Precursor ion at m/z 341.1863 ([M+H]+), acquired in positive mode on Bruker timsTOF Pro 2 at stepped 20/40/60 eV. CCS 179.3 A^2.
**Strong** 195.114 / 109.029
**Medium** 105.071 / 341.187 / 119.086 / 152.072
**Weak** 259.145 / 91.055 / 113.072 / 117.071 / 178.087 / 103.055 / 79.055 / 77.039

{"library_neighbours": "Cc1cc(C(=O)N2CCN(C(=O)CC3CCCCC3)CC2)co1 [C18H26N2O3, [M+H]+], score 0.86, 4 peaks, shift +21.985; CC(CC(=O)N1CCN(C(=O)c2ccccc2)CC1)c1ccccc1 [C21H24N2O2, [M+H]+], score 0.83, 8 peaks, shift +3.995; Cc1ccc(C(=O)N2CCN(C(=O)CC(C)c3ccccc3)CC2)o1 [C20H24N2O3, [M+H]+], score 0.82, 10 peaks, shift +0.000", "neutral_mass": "340.1787", "candidate_formulas": "C12H26ClFN6O2 (+0.1 ppm), C11H26FN6O3P (+0.6 ppm), C20H24N2O3 (+1.0 ppm), C15H25ClN6O (+3.5 ppm), C18H29O4P (-3.9 ppm); 42 CHNOPSFCl formulas within 10 ppm", "formula": "C20H24N2O3", "groups": "amide, benzene ring, piperazine, furan", "smiles": "Cc1ccc(C(=O)N2CCN(C(=O)CCc3ccccc3C)CC2)o1"}
